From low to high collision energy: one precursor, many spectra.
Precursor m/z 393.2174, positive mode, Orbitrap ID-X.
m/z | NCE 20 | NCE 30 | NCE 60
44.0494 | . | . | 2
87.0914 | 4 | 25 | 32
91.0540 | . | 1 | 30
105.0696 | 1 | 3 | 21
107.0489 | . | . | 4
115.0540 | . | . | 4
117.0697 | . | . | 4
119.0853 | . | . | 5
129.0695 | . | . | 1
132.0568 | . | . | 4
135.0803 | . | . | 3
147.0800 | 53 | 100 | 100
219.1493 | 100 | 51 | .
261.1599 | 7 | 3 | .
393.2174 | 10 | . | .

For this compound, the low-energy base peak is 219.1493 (C13H19N2O+) and the high-energy base peak is 147.0800 (C10H11O+).
Ion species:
[M+H]+
Based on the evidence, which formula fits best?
C24H28N2O3
Structure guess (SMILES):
COc1cccc2c1C(C(=O)N1CCN(C(=O)Cc3ccccc3C)CC1)CC2
